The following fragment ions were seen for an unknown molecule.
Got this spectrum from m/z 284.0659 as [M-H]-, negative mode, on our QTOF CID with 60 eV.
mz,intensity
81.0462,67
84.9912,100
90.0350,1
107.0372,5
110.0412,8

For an [M-H]- ion, the uncharged species has mass 284.0659 + 1.0073 = 285.0732 Da.
Accurate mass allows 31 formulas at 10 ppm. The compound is C12H10F3N3O2 (+2.3 ppm, 8 rings plus double bonds).
Fragment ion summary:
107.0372 C6H5NO-, loss of C6H4F3N2O
84.9912 CF3O-, loss of C11H9N3O
81.0462 C4H5N2-, loss of C8H4F3NO2
Cleavage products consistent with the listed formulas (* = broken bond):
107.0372 *Nc1ccc(O*)cc1
84.9912 *OC(F)(F)F
81.0462 *c1c[nH]c(C)n1
Conclusion: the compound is Cc1nc(C(=O)Nc2ccc(OC(F)(F)F)cc2)c[nH]1, formula C12H10F3N3O2.
